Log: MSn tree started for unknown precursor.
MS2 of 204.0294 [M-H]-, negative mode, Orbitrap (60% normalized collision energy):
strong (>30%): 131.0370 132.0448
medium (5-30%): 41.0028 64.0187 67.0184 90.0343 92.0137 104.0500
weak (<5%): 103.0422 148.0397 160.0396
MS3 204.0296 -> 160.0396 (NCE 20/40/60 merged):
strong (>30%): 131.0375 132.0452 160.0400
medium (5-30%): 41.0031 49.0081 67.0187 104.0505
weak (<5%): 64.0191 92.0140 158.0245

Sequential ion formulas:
C10H6NO4- -(CO2)-> C9H6NO2-
- Provide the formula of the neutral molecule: C10H7NO4
- Assigned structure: c1(-c2ccc(C(=O)O)c(=O)[nH]2)ccco1
